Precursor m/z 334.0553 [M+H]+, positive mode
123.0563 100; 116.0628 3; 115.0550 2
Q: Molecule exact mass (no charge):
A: 333.0477
Q: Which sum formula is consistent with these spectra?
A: C15H16BrN3O
Q: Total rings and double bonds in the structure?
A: 9
Q: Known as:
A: N-[1-(3-bromophenyl)cyclopropyl]-1,5-dimethyl-1H-pyrazole-3-carboxamide
Q: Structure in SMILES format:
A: Cc1cc(C(=O)NC2(c3cccc(Br)c3)CC2)nn1C
Q: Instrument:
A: Bruker timsTOF Pro 2
Q: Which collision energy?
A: 20/40/60 eV combined
Q: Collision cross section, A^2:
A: 173.2
